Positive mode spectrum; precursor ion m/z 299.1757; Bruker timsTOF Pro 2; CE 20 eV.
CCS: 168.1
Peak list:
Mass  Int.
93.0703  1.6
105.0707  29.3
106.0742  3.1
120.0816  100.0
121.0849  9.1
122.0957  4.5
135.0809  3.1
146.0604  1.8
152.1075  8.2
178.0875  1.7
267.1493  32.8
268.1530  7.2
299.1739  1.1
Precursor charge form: [M+H]+. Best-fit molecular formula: C18H22N2O2. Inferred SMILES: COCc1ccccc1CNC(=O)NCc1cccc(C)c1.
